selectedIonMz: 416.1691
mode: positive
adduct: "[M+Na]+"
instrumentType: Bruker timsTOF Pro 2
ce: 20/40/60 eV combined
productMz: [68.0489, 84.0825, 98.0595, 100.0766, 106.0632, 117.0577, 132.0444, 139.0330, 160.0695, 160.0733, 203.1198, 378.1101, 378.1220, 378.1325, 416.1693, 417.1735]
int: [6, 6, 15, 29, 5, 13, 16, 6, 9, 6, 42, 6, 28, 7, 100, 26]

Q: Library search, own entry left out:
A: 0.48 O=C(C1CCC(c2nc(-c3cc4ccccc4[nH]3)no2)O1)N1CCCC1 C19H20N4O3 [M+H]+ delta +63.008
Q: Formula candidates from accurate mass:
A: C21H23N5O3 (-0.5 ppm), C16H23F4N5O2 (+2.8 ppm), C17H27N7S2 (+7.5 ppm), C16H21F2N9O (-9.7 ppm); 84 CHNOPSFCl formulas within 10 ppm
Q: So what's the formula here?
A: C21H23N5O3
Q: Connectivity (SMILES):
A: c1(C)cnn(Cc2cc(C(=O)N(CC)C3CCN(c4ccccc4)C3=O)no2)c1
